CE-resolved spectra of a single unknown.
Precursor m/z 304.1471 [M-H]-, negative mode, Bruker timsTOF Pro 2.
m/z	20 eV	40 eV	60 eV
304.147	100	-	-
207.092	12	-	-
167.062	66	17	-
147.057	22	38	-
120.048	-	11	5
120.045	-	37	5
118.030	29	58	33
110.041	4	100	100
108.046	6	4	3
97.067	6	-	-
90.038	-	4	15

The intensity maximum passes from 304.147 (C16H19FN3O2-) at low energy to 110.041 (C6H5FN-) at high energy.
Formula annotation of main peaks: 167.062 C8H8FN2O-; 147.057 C8H7N2O-; 120.045 C7H6NO-; 118.030 C7H4NO-; 110.041 C6H5FN-
Which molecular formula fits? C16H20FN3O2
Predicted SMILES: c1(NC(=O)CNC(CC)c2c(C)noc2C)ccccc1F
